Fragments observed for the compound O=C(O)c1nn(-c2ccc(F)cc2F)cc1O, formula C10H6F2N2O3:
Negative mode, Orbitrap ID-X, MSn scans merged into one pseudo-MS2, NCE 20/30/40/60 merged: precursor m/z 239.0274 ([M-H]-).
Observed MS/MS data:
+++ [> 30 %] at m/z 73.0082 [C6H-] 93.0144 [C6H2F-] 113.0207 [C6H3F2-] 168.0262.
++ [5–30 %] at m/z 88.0191 128.0315 195.0371 [C9H5F2N2O-] 239.0270 [C10H5F2N2O3-].
